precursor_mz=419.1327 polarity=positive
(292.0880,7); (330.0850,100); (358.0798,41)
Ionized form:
[M+H]+
exact_mass_neutral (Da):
418.1253
Assigned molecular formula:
C20H17F3N4O3
To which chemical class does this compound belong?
Organoheterocyclic compounds > Diazines > Pyrimidines and pyrimidine derivatives
Enter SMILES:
O=C(NCCO)c1cccc(-c2cc(Nc3ccc(OC(F)(F)F)cc3)ncn2)c1
Substance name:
GNF-5
Which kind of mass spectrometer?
Orbitrap ID-X
Collision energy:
NCE 45%
